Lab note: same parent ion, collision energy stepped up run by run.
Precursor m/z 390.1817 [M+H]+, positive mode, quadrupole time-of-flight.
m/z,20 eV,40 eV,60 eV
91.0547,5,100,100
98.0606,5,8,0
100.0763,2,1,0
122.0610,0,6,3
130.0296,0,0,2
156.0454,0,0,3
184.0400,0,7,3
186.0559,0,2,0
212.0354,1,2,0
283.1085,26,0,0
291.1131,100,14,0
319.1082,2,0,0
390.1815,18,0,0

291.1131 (C18H15N2O2+) rules the low-energy spectrum, and 91.0547 (C7H7+) rules the high-energy one.
Question: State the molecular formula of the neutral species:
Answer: C23H23N3O3
Question: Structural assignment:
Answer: c1cccc2c1C(=O)N(Cc1ccccc1)C1(C(=O)N(C)C3CC3)CCC(=O)N21
